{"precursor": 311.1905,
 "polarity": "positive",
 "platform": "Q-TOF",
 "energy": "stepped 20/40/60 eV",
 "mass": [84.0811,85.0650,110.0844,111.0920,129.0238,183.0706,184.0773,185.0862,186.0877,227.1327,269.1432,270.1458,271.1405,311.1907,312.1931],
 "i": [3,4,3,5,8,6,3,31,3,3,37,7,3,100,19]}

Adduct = [M+H]+
Precursor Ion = C15H27N4OS+
Diagnostic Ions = 84.0811 = tetrahydropyridinium (piperidine type)
Formula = C15H26N4OS
Smiles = C1CCN(c2nnc(SC(C)C)n2CC2CCCO2)CC1
Name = 1-{4-[(oxolan-2-yl)methyl]-5-(propan-2-ylsulfanyl)-4H-1,2,4-triazol-3-yl}piperidine
